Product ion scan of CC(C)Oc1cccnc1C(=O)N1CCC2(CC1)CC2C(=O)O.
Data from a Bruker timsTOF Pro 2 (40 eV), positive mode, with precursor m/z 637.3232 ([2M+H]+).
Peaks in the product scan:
dominant, >30% at m/z 158.061 [C10H8NO+]; 319.165 [C17H23N2O4+].
intermediate, 5-30% at m/z 259.108 [C14H15N2O3+]; 277.120 [C14H17N2O4+]; 301.153 [C17H21N2O3+]; 317.149 [C17H21N2O4+].
Collision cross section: 243.1
